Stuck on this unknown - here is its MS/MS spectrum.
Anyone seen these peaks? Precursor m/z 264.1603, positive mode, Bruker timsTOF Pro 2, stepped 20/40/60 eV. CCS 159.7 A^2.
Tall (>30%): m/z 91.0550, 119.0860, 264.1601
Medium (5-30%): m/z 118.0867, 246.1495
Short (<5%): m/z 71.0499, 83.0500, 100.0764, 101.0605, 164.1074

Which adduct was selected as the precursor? [M+H]+. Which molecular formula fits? C15H21NO3. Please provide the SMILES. CCC(C(=O)NC1(CO)CCOC1)c1ccccc1.
